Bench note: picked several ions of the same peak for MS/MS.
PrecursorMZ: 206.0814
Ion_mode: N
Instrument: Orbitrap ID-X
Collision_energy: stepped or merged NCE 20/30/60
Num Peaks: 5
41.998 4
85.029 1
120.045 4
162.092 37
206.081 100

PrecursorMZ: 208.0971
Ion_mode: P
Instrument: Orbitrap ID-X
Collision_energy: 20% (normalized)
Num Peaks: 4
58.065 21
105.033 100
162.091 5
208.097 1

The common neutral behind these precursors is 207.0887 from 206.0814 as [M-H]-, 207.0898 from 208.0971 as [M+H]+.
FORMULA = C11H13NO3
FRAGMENTS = from the [M-H]- precursor, 162.092 C10H12NO-, 120.045 C7H6NO-, 41.998 CNO-
NAME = N-benzoyl-2-methylalanine
SMILES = CC(C)(NC(=O)c1ccccc1)C(=O)O
